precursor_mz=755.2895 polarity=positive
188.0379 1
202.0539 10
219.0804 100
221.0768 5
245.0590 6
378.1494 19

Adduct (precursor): [2M+H]+. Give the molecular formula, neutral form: C18H23N3O4S. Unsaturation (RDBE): 9. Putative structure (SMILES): CNC(=O)C1CCS(=O)(=O)C12CN(C(=O)NC1Cc3ccccc3C1)C2. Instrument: Bruker timsTOF Pro 2. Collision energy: 40 eV. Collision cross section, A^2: 274.9.
